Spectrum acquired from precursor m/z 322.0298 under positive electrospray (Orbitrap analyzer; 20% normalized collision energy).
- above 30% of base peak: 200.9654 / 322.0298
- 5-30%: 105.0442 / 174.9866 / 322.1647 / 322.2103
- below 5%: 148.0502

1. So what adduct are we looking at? [M+H]+
2. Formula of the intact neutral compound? C12H12BrN5O
3. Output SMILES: Cc1nn(C)c(C(=O)NN=Cc2cccnc2)c1Br
